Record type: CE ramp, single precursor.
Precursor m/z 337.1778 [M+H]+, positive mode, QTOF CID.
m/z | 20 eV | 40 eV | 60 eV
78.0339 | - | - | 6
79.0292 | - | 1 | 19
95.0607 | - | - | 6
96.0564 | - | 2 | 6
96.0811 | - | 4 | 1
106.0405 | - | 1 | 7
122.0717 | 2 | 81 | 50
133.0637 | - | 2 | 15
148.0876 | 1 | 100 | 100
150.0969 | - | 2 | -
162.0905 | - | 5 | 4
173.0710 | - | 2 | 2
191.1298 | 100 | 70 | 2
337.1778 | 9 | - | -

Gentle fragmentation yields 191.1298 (C10H15N4+) as the main ion, while stronger fragmentation makes 148.0876 (C8H10N3+) the main ion.
Major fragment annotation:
191.1298 C10H15N4+, 148.0876 C8H10N3+, 122.0717 C6H8N3+, 79.0292 C4H3N2+
Formula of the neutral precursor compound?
C18H20N6O
Connectivity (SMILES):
CC(c1nc2ccccc2c(=O)[nH]1)N1CCN(c2ncccn2)CC1
